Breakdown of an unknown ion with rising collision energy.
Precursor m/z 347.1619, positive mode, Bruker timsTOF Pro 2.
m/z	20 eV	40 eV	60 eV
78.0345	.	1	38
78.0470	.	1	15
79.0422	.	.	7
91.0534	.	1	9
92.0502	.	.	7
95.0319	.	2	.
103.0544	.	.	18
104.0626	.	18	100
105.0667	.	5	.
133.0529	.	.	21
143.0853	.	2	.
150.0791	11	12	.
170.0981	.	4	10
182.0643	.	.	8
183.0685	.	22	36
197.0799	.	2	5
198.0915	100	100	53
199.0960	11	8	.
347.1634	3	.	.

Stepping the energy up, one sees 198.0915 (C13H12NO+) lose its lead to 104.0626 (C8H8+).
Which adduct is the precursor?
[M+H]+
State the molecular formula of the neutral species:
C19H18N6O
Which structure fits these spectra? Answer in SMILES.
CC(Nc1ncnc2c1cnn2C)c1ccc(Oc2cccnc2)cc1
